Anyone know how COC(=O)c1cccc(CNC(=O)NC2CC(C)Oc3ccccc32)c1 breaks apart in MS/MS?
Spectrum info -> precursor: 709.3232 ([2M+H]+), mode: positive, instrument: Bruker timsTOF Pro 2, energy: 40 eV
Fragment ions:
147.0814 (100) 209.0928 (31) 177.0667 (21) 355.1657 (19) 192.0665 (3) 91.0551 (3)
Ion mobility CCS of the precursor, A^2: 252.2
